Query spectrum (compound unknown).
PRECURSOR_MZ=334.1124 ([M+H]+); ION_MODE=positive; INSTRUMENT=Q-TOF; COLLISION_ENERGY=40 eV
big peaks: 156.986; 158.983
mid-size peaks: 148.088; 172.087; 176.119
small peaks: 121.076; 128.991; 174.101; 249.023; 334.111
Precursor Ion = C17H18ClFN3O+
Fragments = 176.119 C10H14N3+; 174.101 C10H12N3+; 172.087 C10H10N3+; 156.986 C7H3ClFO+; 128.991 C6H3ClF+
Formula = C17H17ClFN3O
Rdbe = 10
Smiles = O=C(Nc1cccnc1N1CCCCC1)c1ccc(Cl)cc1F
Name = 4-chloro-2-fluoro-N-[2-(piperidin-1-yl)pyridin-3-yl]benzamide
